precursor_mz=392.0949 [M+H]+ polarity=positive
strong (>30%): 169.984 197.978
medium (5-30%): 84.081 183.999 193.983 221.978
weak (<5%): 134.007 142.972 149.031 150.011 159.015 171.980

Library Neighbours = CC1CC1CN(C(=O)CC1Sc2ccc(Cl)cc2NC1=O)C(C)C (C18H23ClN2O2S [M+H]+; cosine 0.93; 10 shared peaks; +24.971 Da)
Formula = C17H18ClN5O2S
Fragments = 221.978 C10H5ClNOS+; 197.978 C8H5ClNOS+; 169.984 C7H5ClNS+
Smiles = O=C1Nc2cc(Cl)ccc2SC1CC(=O)N1CCC(n2cncn2)CC1
Instrument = Bruker timsTOF Pro 2
Collision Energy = 60 eV
Ccs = 189.4
